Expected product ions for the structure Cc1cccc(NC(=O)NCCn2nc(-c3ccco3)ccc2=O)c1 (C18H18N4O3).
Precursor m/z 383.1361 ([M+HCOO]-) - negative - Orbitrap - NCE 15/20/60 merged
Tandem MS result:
41.9981;3.5
44.9977;100.0
106.0660;5.0
149.0714;3.1
161.0353;9.0
337.1303;9.5
